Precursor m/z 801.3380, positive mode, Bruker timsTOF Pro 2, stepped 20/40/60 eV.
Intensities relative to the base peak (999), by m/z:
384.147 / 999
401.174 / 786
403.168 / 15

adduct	[2M+H]+
formula	C22H20N6O2
smiles	NC(=O)c1cnn2c(C(=O)N(CCc3ccccc3)Cc3cccnc3)ccnc12
